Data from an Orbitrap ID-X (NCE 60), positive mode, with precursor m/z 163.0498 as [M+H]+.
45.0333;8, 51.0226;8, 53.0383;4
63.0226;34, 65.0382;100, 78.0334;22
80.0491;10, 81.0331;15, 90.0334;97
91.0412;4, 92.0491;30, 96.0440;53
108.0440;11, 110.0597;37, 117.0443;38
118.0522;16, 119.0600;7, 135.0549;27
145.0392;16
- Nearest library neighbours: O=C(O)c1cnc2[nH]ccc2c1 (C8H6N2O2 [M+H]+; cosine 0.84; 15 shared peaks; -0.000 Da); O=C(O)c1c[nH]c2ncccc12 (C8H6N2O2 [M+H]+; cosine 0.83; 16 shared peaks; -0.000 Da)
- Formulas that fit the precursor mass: C8H6N2O2 (-2.5 ppm)
- Chemical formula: C8H6N2O2
- Major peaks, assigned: 145.0392 C8H5N2O+, 135.0549 C7H7N2O+, 119.0600 C7H7N2+, 118.0522 C7H6N2+, 117.0443 C7H5N2+
- Precursor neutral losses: H2O (water) to 145.0392, CO (carbon monoxide) to 135.0549, CO2 (carbon dioxide) to 119.0600, CH2O2 (formic acid (or H2O + CO)) to 117.0443
- Putative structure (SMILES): O=C(O)c1cnn2ccccc12
- Assigned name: Pyrazolo[1,5-a]pyridine-3-carboxylic acid
